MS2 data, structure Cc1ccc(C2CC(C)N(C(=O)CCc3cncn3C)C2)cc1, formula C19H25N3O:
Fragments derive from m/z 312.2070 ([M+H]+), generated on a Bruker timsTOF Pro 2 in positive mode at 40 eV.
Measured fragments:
	(83.0610, 0.02)
	(95.0608, 1.00)
	(105.0703, 0.06)
	(109.0764, 0.33)
	(117.0699, 0.02)
	(131.0862, 0.04)
	(134.0968, 0.08)
	(137.0712, 0.57)
	(144.0940, 0.03)
	(159.1171, 0.14)
	(160.0757, 0.03)
	(174.1276, 0.02)
	(176.1438, 0.17)
	(312.2071, 0.49)
CCS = 187.9
